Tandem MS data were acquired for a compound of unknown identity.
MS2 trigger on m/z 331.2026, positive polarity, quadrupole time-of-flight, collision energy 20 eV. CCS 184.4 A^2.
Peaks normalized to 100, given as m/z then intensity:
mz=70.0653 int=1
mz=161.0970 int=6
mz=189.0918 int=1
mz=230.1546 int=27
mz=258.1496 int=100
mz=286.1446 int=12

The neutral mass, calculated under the [M+H]+ assumption, is 331.2026 - 1.0073 = 330.1953 Da.
Only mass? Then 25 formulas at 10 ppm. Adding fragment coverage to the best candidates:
C10H28FN6O3P +2.6 ppm, 100%
C19H26N2O3 +3.0 ppm, 100%
C9H24F2N8O3 +4.2 ppm, 95%
Coverage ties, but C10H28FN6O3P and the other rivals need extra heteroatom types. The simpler C19H26N2O3 is right (+3.0 ppm; RDBE 8).
Product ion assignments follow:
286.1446 C17H20NO3+, loss of dimethylamine or ethylamine (C2H7N)
258.1496 C16H20NO2+, loss of C3H7NO
230.1546 C15H20NO+, loss of C4H7NO2
161.0970 C11H13O+, loss of C8H14N2O2
Structural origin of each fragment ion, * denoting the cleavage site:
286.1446 *C(=O)C1CCCN1C(=O)COc1ccc2c(c1)CCCC2
258.1496 *C1CCCN1C(=O)COc1ccc2c(c1)CCCC2
161.0970 *COc1ccc2c(c1)CCCC2
This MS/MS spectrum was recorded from CN(C)C(=O)C1CCCN1C(=O)COc1ccc2c(c1)CCCC2, which has the formula C19H26N2O3.
